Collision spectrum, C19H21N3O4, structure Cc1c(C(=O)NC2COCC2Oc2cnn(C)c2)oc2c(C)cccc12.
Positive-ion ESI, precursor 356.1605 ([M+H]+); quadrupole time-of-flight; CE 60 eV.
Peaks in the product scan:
91.055	428
102.046	22	C8H6+
115.055	839	C9H7+
117.070	695	C9H9+
127.055	54	C10H7+
128.062	77	C10H8+
145.066	107	C10H9O+
173.060	999	C11H9O2+
Ion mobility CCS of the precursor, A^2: 181.8
